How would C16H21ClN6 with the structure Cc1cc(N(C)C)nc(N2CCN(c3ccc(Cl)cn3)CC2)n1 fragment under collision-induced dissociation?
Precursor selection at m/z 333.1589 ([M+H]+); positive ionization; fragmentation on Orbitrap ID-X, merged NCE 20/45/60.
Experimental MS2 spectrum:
95.060=28 [C5H7N2+], 109.076=26, 119.060=23 [C7H7N2+], 130.005=25, 136.087=26 [C7H10N3+], 154.097=55, 155.037=319 [C7H8ClN2+], 179.129=654 [C9H15N4+], 181.053=59 [C9H10ClN2+], 205.145=28 [C11H17N4+], 333.159=999 [C16H22ClN6+]
